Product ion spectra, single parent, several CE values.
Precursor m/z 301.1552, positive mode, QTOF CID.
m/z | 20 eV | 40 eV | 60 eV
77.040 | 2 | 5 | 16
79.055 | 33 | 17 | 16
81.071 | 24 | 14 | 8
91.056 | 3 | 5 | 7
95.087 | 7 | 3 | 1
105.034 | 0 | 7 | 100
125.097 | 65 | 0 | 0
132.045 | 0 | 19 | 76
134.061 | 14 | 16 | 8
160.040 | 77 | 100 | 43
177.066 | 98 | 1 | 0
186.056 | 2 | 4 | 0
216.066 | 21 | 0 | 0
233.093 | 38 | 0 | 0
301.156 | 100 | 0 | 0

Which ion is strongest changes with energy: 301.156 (C17H21N2O3+) at the low end, 105.034 (C7H5O+) at the high end.
Adduct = [M+H]+
Fragments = 233.093 C12H13N2O3+, 216.066 C12H10NO3+, 177.066 C9H9N2O2+, 160.040 C9H6NO2+, 134.061 C8H8NO+, 132.045 C8H6NO+, 125.097 C8H13O+, 105.034 C7H5O+
Formula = C17H20N2O3
Smiles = O=C(NC1CCOC2(CCC2)C1)c1cc2cc(O)ccc2[nH]1
